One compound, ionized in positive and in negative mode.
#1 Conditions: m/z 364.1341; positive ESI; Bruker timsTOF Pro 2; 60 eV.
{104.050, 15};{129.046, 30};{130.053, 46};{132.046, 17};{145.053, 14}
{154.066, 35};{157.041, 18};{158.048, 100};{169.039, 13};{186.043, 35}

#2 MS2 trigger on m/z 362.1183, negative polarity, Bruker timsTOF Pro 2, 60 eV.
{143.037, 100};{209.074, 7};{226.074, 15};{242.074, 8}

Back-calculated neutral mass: 363.1268 from 364.1341 as [M+H]+; 363.1256 from 362.1183 as [M-H]-.
FORMULA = C17H21N3O4S
FRAGMENTS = from the [M-H]- precursor, 226.074 C13H10N2O2-, 209.074 C10H13N2OS-
SMILES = C=CCNC(=O)c1cc(O)nc2ccc(S(=O)(=O)N(CC)CC)cc12
